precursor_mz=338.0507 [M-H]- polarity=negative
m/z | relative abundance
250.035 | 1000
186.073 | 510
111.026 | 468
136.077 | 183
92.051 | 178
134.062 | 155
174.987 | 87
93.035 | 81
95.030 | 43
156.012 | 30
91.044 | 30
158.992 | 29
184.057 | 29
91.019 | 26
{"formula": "C15H14FNO5S", "fragments": "250.035 C12H9FNO2S-; 174.987 C6H4FO3S-; 156.012 C6H6NO2S-; 136.077 C8H10NO-; 134.062 C8H8NO-; 111.026 C6H4FO-; 95.030 C6H4F-", "groups": "carboxylic acid, alcohol, aniline nitrogen, sulfonamide, benzene ring, aryl fluoride", "smiles": "O=C(O)c1cc(F)cc(S(=O)(=O)N(CCO)c2ccccc2)c1", "instrument": "Bruker timsTOF Pro 2", "collision_energy": "40 eV", "ccs": "169.8"}
